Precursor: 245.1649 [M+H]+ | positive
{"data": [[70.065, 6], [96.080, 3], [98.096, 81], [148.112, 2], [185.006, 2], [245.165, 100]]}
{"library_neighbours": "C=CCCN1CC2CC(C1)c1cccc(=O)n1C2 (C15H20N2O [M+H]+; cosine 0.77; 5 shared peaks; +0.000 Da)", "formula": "C15H20N2O", "precursor_ion": "C15H21N2O+", "fragments": "98.096 C6H12N+; 96.080 C6H10N+; 70.065 C4H8N+", "class": "Lupin alkaloids", "smiles": "C1C2CC(Cn3c2cccc3=O)C2CCCCN12", "reported_from": "Lupinus pusillus, Lupinus latifolius, Lupinus albus, Sophora flavescens and others", "instrument": "Orbitrap ID-X", "collision_energy": "NCE 20/60 merged"}
